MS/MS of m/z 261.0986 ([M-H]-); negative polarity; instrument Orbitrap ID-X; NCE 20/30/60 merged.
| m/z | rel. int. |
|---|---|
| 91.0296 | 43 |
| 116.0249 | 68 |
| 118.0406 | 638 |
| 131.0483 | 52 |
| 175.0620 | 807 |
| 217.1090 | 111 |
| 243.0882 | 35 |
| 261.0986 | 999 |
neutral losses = CO2 (carbon dioxide) to 217.1090
formula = C12H14N4O3
smiles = CN(CCCC(=O)O)C(=O)c1ncnc2[nH]ccc12
